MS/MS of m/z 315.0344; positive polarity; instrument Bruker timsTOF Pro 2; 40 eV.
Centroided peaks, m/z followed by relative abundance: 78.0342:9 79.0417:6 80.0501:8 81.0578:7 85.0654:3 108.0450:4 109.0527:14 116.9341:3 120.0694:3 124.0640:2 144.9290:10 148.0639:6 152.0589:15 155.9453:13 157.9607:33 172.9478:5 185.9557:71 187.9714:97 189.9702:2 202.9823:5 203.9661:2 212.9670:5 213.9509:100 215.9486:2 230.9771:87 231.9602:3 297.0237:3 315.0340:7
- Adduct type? [M+H]+
- Theoretical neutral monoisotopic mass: 314.0266
- Precursor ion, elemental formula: C12H16BrN2O3+
- Interpreted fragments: 230.9771 C7H8BrN2O2+; 213.9509 C7H5BrNO2+; 187.9714 C6H7BrNO+; 185.9557 C6H5BrNO+; 157.9607 C5H5BrN+; 155.9453 C5H3BrN+; 152.0589 C7H8N2O2+; 109.0527 C6H7NO+
- What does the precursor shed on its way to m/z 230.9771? C5H8O
- Empirical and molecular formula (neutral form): C12H15BrN2O3
- Degrees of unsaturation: 6
- Candidate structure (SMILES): Cn1cc(Br)c(C(=O)NC2CCCOC2)cc1=O
